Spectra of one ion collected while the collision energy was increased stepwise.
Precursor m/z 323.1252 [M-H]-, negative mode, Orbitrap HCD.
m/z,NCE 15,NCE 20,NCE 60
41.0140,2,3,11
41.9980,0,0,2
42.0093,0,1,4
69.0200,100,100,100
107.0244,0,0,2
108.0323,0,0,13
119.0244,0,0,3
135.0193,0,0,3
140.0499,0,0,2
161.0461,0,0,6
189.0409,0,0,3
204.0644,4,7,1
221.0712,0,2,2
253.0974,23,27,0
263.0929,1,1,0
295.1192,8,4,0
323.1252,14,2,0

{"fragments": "253.0974 C15H13N2O2-, 108.0323 C3H2N5-, 69.0200 CHN4-", "formula": "C16H16N6O2", "smiles": "COc1ncccc1NC(=O)C(Cc1ccccc1)n1cnnn1"}
